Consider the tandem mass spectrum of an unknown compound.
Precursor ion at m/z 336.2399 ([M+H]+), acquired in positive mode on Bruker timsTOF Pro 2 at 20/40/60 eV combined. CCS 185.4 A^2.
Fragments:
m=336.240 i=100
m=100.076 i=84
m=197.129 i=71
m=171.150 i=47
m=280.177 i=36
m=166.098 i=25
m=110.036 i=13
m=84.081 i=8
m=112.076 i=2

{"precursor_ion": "C17H30N5O2+", "diagnostic_ions": "100.076 = methylene-morpholinium", "formula": "C17H29N5O2", "rdbe": "6", "groups": "tertiary amine; urea; morpholine; pyrrolidine; pyrazole", "smiles": "C1(CN2CCOCC2)CCN(C(=O)Nc2cnn(C(C)(C)C)c2)C1"}
